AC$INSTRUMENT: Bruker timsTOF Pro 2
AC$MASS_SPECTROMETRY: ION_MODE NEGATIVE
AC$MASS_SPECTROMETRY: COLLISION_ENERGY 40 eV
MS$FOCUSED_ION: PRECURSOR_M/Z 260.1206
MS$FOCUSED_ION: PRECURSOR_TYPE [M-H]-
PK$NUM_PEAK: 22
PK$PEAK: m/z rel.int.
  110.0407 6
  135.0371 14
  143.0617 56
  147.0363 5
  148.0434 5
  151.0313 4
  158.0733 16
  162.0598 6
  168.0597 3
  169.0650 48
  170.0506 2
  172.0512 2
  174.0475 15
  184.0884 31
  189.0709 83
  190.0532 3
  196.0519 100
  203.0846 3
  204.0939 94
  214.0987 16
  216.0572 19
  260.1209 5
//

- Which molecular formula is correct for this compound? C14H16FN3O
- Notes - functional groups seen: amide, benzene ring, pyrazole, aryl fluoride
- Structure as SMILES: CCC(=O)Nc1ccc(-n2nc(C)cc2C)c(F)c1
